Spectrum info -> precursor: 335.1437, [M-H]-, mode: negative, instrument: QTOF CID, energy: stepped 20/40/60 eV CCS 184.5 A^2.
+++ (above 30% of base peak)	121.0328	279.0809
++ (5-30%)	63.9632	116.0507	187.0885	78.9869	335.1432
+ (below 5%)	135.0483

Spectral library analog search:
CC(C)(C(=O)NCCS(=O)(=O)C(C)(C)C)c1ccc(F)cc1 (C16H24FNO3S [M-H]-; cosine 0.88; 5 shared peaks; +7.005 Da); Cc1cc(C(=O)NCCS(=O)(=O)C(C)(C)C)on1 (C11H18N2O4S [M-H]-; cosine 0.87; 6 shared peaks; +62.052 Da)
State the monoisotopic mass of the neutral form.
336.1508
Best-fit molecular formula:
C17H24N2O3S
NEUTRAL_LOSSES:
C4H8 (butene) to 279.0809
Output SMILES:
CC(C)(C)S(=O)(=O)CCNC(=O)CCn1ccc2ccccc21
